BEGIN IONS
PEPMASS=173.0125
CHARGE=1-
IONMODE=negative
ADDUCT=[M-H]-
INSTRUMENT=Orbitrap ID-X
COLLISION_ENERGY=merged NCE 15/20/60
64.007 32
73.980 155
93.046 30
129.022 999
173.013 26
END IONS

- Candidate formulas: C6H7ClN2O2 (+1.0 ppm), C5H7N2O3P (+2.0 ppm)
- Which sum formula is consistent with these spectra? C6H7ClN2O2
- Assigned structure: CCc1[nH]nc(C(=O)O)c1Cl
